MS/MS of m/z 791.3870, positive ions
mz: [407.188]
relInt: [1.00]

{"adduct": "[2M+Na]+", "neutral_mass": "384.1984", "formula": "C21H28N4OS", "fragments": "407.188 C21H28N4NaOS+", "instrument": "Bruker timsTOF Pro 2", "collision_energy": "stepped 20/40/60 eV", "ccs": "273.7"}
